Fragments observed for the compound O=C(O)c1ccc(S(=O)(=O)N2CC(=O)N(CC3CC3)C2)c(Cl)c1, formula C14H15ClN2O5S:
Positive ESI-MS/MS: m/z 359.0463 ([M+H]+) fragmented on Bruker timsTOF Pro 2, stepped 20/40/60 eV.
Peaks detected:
# W, ≤ 5 %
202.9574, 261.9943, 302.9845
# M, 5–30 %
85.0400, 113.0840, 123.0919, 138.9952, 139.0874, 154.9896, 182.9957, 218.9517, 289.0041, 316.9983
# S, > 30 %
84.0811, 99.0002, 247.9784, 286.9896, 304.9997, 359.0465
